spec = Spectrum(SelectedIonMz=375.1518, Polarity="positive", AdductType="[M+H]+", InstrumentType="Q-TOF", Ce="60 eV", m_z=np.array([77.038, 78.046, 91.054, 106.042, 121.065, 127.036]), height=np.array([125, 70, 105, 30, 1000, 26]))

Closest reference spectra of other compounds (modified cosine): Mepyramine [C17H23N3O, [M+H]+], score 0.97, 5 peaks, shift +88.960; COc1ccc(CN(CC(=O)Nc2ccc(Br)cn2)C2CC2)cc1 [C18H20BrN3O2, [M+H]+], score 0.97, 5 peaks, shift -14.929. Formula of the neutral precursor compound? C20H20F2N2O3. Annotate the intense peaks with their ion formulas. 121.065 C8H9O+, 106.042 C7H6O+, 91.054 C7H7+, 78.046 C6H6+, 77.038 C6H5+. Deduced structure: COc1ccc(CN2CCC(NC(=O)Cc3cccc(F)c3F)C2=O)cc1.
